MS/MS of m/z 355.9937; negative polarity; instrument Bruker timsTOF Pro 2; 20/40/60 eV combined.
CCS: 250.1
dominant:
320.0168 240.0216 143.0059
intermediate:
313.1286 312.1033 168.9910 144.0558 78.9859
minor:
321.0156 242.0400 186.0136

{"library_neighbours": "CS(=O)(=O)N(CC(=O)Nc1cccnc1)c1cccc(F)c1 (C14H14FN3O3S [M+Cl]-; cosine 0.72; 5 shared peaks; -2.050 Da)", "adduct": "[M+Cl]-", "neutral_mass": "321.0238", "formula": "C12H13ClFNO4S", "smiles": "O=C(Cc1ccc(Cl)c(F)c1)NC1CS(=O)(=O)CC1O"}
